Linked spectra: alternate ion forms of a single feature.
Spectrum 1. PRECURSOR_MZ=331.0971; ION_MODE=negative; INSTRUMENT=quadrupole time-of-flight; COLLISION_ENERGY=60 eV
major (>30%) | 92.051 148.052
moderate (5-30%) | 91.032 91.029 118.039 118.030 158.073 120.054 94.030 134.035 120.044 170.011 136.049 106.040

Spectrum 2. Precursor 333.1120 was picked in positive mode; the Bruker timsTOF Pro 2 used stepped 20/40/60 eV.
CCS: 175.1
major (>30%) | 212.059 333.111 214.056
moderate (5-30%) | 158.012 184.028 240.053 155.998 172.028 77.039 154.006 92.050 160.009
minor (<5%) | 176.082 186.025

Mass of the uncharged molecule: 332.1044 from 331.0971 as [M-H]-, 332.1047 from 333.1120 as [M+H]+.
formula	C16H17ClN4O2
fragments	from the [M-H]- precursor, 148.052 C7H6N3O-; 134.035 C6H4N3O-; 118.039 C6H4N3-; 118.030 C7H4NO-; 92.051 C6H6N-
smiles	C1CC(C(=O)Nc2ccccc2)CCN1c1cn[nH]c(=O)c1Cl
